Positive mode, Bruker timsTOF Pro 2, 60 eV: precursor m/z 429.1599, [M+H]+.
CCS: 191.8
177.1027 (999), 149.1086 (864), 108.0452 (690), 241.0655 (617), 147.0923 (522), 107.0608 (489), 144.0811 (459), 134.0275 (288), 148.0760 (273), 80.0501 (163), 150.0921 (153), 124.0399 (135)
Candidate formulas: C21H21F5N2O2 (+0.7 ppm), C21H24N4O4S (+1.9 ppm), C19H29N2O5PS (-2.0 ppm), C10H25F4N8O2PS (+7.3 ppm), C11H26ClN10O4P (-9.0 ppm); 204 CHNOPSFCl formulas within 10 ppm
Give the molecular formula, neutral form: C21H24N4O4S
Predicted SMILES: O=C(Cn1cc(S(=O)(=O)N2CCCC2)ccc1=O)NCCc1c[nH]c2ccccc12
Q: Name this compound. N-[2-(1H-indol-3-yl)ethyl]-2-[2-oxo-5-(pyrrolidine-1-sulfonyl)-1,2-dihydropyridin-1-yl]acetamide
